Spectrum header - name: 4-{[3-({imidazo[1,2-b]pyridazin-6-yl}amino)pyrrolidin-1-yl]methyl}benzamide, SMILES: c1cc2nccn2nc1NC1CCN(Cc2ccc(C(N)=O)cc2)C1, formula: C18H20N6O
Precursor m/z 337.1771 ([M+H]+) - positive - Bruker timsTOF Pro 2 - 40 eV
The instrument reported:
105.0340 7 C7H5O+
106.0654 55 C7H8N+
120.0556 16 C6H6N3+
134.0603 100 C8H8NO+
158.0962 7 C11H12N+
161.0827 21 C8H9N4+
175.0944 22
186.0915 19 C12H12NO+
201.1016 8 C12H13N2O+
202.1076 5 C10H12N5+
320.1490 10 C18H18N5O+
337.1772 14 C18H21N6O+
Collision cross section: 167.8
